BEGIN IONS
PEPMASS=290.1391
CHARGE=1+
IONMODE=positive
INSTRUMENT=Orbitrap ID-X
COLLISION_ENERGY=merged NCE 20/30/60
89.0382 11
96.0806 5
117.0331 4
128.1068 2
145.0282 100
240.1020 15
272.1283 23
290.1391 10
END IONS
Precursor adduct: [M+H]+. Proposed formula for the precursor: C16H20NO4+. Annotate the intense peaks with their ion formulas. 272.1283 C16H18NO3+, 240.1020 C15H14NO2+, 145.0282 C9H5O2+, 96.0806 C6H10N+, 89.0382 C7H5+. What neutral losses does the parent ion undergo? H2O (water) to 272.1283. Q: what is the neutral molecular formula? C16H19NO4. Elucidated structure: COCC1(O)CCN(C(=O)c2coc3ccccc23)CC1.
